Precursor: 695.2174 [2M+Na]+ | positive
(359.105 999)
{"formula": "C16H20N2O4S", "instrument": "Bruker timsTOF Pro 2", "collision_energy": "40 eV", "ccs": "267.1"}
